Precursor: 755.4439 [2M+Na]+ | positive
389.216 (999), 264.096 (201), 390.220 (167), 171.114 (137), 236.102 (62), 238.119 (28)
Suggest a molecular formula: C18H30N4O4. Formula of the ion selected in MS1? C36H60N8NaO8+. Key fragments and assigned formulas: 389.216 C18H30N4NaO4+; 264.096 C10H15N3NaO4+; 236.102 C9H15N3NaO3+; 171.114 C8H15N2O2+. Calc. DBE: 6. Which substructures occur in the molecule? amide; imide; tertiary amine; urea; carbamate; piperazine. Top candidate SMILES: C(C)OC(=O)N1CCN(CC(=O)NC(=O)NCCC2=CCCCC2)CC1. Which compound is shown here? ethyl 4-[2-({[2-(cyclohex-1-en-1-yl)ethyl]carbamoyl}amino)-2-oxoethyl]piperazine-1-carboxylate. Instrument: Bruker timsTOF Pro 2. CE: stepped 20/40/60 eV. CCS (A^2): 274.1.
